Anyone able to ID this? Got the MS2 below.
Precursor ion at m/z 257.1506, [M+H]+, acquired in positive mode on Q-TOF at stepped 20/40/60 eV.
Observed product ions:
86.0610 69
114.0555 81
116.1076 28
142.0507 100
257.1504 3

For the [M+H]+ case the neutral comes to 257.1506 - 1.0073 = 256.1433 Da.
10 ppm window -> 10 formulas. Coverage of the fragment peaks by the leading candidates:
C13H16N6 -1.3 ppm, 35%
C12H20N2O4 +4.0 ppm, 100%
C10H22F2N2OS +4.8 ppm, 71%
C10H17FN6O -5.7 ppm, 64%
C7H21ClN6O2 +7.3 ppm, 46%
Result: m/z 114.0555 explained (C5H8NO2+, C12H20N2O4); not explained (C10H22F2N2OS).
Going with C12H20N2O4 here - most fragments fit it, +4.0 ppm off, RDBE 4.
Working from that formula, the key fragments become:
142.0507 C6H8NO3+, loss of C6H13NO
116.1076 C6H14NO+, loss of C6H7NO3
114.0555 C5H8NO2+, loss of C7H13NO2
86.0610 C4H8NO+, loss of C8H13NO3
Verdict: 4-[2-(6-methyl-1,4-oxazepan-4-yl)-2-oxoethyl]morpholin-3-one, formula C12H20N2O4, SMILES CC1COCCN(C(=O)CN2CCOCC2=O)C1.
